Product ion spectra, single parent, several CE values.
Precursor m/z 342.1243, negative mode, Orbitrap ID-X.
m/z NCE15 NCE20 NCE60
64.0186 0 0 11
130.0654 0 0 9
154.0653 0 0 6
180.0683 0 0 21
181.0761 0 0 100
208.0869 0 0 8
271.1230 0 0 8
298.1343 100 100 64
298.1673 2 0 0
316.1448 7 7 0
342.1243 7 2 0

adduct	[M-H]-
fragments	298.1343 C20H16N3-
formula	C21H17N3O2
smiles	OC(=O)c1cc(-c2ccc(C)cc2)nc2n[nH]c(-c3ccc(C)cc3)c12
